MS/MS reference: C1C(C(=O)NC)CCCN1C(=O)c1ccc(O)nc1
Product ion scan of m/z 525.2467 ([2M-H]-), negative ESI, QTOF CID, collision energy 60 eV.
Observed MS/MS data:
peak_mz:
94.0297 149.0353 161.0354 162.0915 163.0884 205.0981 220.1110 262.1201
RA:
17 18 4 6 7 48 3 100
assignment:
[C5H4NO-] [C7H5N2O2-] [C8H5N2O2-] - [C9H11N2O-] [C11H13N2O2-] [C11H14N3O2-] [C13H16N3O3-]
